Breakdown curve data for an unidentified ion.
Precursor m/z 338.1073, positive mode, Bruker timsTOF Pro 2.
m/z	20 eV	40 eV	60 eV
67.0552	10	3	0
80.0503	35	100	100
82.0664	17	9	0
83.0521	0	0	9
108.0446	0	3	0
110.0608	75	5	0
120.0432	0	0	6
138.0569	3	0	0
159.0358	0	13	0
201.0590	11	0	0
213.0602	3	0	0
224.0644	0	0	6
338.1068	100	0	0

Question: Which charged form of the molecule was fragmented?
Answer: [M+H]+
Question: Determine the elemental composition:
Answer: C14H13F2N5O3
Question: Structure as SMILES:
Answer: n1cc(OCC(F)F)ncc1-c1noc(C2(C#N)CCOCC2)n1
